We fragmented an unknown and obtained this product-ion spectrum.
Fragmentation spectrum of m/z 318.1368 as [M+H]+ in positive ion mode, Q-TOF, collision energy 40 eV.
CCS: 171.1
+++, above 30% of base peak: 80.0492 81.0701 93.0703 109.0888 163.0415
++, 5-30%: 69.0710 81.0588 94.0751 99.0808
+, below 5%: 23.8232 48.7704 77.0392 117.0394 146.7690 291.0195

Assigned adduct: [M+H]+. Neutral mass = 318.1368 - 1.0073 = 317.1295 Da.
My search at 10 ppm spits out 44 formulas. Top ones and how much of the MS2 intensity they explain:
C14H23NO5S -0.5 ppm, 89%
C18H15N5O +5.9 ppm, 89%
C10H14F3N9 -9.2 ppm, 89%
Product-ion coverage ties C14H23NO5S with C18H15N5O; formula assigned as C14H23NO5S (-0.5 ppm, RDBE 4).
Which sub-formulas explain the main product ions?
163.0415 C6H11O3S+, loss of C8H13NO2
109.0888 C7H11N+, loss of C7H13O5S
99.0808 C6H11O+, loss of C8H13NO4S
93.0703 C7H9+, loss of C7H15NO5S
81.0701 C6H9+, loss of C8H15NO5S
80.0492 C5H6N+, loss of C9H18O5S
69.0710 C5H9+, loss of C9H15NO5S
Which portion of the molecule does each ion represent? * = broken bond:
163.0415 *S(=O)(=O)CC1CCOCC1
109.0888 *N1CC2CCCC2(*)C1
99.0808 *CC1CCOCC1
Assigned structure C1CC(CS(=O)(=O)N2CC3CCCC3(C(=O)O)C2)CCO1; molecular formula C14H23NO5S.
